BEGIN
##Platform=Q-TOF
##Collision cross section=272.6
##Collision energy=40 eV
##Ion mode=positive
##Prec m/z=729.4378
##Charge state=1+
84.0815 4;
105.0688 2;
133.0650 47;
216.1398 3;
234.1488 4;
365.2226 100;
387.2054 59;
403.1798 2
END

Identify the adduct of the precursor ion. [2M+H]+. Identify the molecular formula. C23H28N2O2. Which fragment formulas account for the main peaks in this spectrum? 365.2226 C23H29N2O2+, 133.0650 C9H9O+, 84.0815 C5H10N+. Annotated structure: C1CN(C(=O)c2cccc(C)c2C)CC1(C)NC(=O)c1cccc(C)c1C.
